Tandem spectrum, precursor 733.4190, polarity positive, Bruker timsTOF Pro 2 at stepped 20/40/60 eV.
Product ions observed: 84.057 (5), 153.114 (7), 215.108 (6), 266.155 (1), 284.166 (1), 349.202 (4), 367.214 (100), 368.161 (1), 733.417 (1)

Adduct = [2M+H]+
Formula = C21H26N4O2
Precursor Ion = C42H53N8O4+
Smiles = C1CC(c2nncn2C)N(C(=O)C2CC23CC(C)(C)Oc2ccccc23)C1
